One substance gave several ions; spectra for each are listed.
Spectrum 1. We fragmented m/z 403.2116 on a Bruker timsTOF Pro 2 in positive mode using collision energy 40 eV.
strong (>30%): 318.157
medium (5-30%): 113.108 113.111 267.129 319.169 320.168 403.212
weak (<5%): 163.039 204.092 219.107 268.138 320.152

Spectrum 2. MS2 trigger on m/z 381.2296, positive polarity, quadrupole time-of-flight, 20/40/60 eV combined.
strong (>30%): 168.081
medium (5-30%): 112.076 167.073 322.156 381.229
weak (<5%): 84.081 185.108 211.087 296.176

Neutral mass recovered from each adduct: 380.2224 from 403.2116 as [M+Na]+; 380.2223 from 381.2296 as [M+H]+.
- Anyone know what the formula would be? C22H28N4O2
- Which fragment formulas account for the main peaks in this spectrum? from the [M+Na]+ precursor, 318.157 C18H21N3NaO+; 113.108 C6H13N2+
- Suggested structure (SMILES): C1CC(C(=O)NC(c2ccccc2)c2ccccn2)CCN1C(=O)NC(C)C
